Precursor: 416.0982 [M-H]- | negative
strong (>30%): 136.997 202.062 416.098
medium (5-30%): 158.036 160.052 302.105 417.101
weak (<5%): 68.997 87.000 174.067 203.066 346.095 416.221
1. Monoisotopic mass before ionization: 417.1049
2. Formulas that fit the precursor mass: C13H22ClF2N5O4S (+1.4 ppm), C19H14F3N5O3 (+1.4 ppm), C19H19F4NO3S (+7.9 ppm); 207 CHNOPSFCl formulas within 10 ppm
3. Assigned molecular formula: C19H14F3N5O3
4. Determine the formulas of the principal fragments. 302.105 C17H12N5O-; 202.062 C10H8N3O2-; 160.052 C8H6N3O-; 158.036 C8H4N3O-; 136.997 C3F3N2O-
5. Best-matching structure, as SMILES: c1(-c2ccc(C)o2)n[nH]c(NC(=O)c2cccc(-c3noc(C(F)(F)F)n3)c2)c1C
6. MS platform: Bruker timsTOF Pro 2
7. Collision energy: stepped 20/40/60 eV
8. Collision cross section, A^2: 202.8
